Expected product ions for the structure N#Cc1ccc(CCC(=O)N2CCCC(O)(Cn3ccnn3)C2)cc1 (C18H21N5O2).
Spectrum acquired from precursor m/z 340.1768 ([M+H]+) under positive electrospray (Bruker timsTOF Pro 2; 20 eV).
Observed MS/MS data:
#mass	RA
96.082	100
340.178	87
183.125	21
241.134	17
114.092	9
253.134	9
312.171	7
130.066	5
271.143	5
165.114	3
322.167	3
155.119	2
